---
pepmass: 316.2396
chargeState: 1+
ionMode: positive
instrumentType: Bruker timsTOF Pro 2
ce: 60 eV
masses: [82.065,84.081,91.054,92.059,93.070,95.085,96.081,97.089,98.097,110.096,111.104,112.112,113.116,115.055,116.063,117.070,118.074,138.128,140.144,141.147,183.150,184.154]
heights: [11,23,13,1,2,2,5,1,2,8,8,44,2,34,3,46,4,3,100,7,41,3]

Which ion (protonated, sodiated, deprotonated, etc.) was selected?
[M+H]+
Ion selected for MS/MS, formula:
C19H30N3O+
Major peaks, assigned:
183.150 C10H19N2O+, 140.144 C9H18N+, 117.070 C9H9+, 115.055 C9H7+, 112.112 C7H14N+, 91.054 C7H7+, 84.081 C5H10N+, 82.065 C5H8N+
Which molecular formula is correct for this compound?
C19H29N3O
What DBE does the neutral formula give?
7
Best-matching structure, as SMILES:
CCN1CCC(CCNC(=O)NC2Cc3ccccc3C2)CC1
